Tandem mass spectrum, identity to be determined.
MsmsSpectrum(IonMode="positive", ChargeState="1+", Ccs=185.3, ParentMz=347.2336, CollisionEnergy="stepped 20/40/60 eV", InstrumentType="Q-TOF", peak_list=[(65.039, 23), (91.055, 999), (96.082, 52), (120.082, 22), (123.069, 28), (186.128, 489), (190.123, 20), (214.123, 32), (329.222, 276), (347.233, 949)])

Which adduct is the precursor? [M+H]+
Identify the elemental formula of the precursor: C20H31N2O3+
Top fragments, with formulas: 329.222 C20H29N2O2+, 214.123 C14H16NO+, 186.128 C13H16N+, 96.082 C6H10N+, 91.055 C7H7+
Notable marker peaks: 91.055 = benzyl/tropylium
Top-ranked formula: C20H30N2O3
Translate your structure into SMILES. CC(NC(=O)CC1(O)CCCN(Cc2ccccc2)C1)C1CCOC1
